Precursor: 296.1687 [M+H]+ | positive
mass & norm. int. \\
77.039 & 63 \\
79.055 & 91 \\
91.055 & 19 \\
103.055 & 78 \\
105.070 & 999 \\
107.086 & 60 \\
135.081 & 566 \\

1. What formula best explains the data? C16H25NO2S
2. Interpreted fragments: 135.081 C9H11O+, 105.070 C8H9+, 103.055 C8H7+, 79.055 C6H7+, 77.039 C6H5+
3. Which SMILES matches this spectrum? COc1ccc(C)cc1CSC(C)C(=O)NC(C)(C)C
4. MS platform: Bruker timsTOF Pro 2
5. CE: 40 eV
6. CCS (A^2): 169.8
